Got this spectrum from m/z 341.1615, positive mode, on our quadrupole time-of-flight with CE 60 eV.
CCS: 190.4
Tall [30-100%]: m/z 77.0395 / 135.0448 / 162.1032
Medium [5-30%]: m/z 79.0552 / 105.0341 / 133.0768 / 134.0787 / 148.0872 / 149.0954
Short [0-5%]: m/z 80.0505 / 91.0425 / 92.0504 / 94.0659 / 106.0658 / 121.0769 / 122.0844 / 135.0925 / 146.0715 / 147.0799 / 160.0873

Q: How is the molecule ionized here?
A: [M+H]+
Q: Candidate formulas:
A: C13H23F3N4OS (-0.7 ppm), C18H20N4O3 (+2.0 ppm), C11H17FN10O2 (+6.5 ppm); 50 CHNOPSFCl formulas within 10 ppm
Q: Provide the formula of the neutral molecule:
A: C18H20N4O3
Q: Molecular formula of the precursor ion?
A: C18H21N4O3+
Q: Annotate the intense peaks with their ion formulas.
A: 162.1032 C9H12N3+, 148.0872 C8H10N3+, 135.0448 C8H7O2+, 133.0768 C8H9N2+, 121.0769 C7H9N2+, 105.0341 C7H5O+, 79.0552 C6H7+, 77.0395 C6H5+
Q: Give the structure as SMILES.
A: Cc1ncc2c(n1)CN(CC(=O)NCc1ccc3c(c1)OCO3)CC2
